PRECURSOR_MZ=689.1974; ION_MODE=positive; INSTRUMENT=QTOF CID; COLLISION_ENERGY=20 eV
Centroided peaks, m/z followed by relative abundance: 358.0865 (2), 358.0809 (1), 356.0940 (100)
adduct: [2M+Na]+
formula: C17H19NO4S
rdbe: 9
